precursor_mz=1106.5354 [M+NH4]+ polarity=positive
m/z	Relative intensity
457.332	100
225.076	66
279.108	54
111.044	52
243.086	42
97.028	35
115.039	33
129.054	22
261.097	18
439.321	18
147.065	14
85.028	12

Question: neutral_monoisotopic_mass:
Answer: 1088.5040
Question: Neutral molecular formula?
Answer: C52H80O24
Question: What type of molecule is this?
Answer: Prenol lipids / Terpene glycosides
Question: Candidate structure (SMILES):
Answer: CC1OC(OC2C(OC(=O)C34CCC(C)(C)CC3C3=CCC5C6(C)CC(O)C(OC7OC(C(=O)O)C(O)C(O)C7O)C(C)(C(=O)O)C6CCC5(C)C3(C)CC4)OCC(O)C2O)C(O)C(O)C1OC1OCC(O)C(O)C1O
Question: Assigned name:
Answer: 3-GluA-28-Xyl(1-4)Rha(1-2)Ara Medicagenic acid (NMR)
Question: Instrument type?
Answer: Orbitrap ID-X
Question: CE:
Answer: NCE 20
